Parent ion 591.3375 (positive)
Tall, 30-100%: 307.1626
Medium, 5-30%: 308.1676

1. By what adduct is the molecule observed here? [2M+Na]+
2. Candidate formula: C14H24N2O4
3. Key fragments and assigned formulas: 307.1626 C14H24N2NaO4+
4. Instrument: Bruker timsTOF Pro 2
5. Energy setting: 40 eV
6. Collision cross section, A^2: 236.7
